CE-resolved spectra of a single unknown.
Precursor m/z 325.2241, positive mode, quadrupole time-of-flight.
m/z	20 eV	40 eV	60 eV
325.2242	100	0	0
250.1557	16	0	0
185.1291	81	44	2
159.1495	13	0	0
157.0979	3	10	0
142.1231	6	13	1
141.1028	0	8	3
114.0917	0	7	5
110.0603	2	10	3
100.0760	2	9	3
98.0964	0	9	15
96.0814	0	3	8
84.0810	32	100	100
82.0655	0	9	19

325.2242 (C16H29N4O3+) rules the low-energy spectrum, and 84.0810 (C5H10N+) rules the high-energy one.
Adduct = [M+H]+
Formula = C16H28N4O3
Smiles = Cc1noc(C(C)C)c1NC(=O)N1CCC(N(C)CCO)C1C
